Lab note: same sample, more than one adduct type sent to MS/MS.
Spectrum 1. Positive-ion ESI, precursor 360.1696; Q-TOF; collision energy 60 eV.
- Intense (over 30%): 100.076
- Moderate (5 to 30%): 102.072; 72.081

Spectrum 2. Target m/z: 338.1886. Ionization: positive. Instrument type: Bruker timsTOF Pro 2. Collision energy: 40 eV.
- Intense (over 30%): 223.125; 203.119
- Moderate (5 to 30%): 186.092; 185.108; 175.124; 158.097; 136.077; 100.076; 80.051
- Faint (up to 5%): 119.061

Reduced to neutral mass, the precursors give 337.1804 from 360.1696 as [M+Na]+; 337.1813 from 338.1886 as [M+H]+.
Give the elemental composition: C17H24FN3O3
Which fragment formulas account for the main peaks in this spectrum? from the [M+H]+ precursor, 223.125 C12H16FN2O+, 203.119 C9H16FN2O2+, 185.108 C9H14FN2O+, 175.124 C8H16FN2O+, 158.097 C8H13FNO+
Top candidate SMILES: N1(C(=O)C2CC(F)CN2Cc2noc3c2CCCC3)CCOCC1
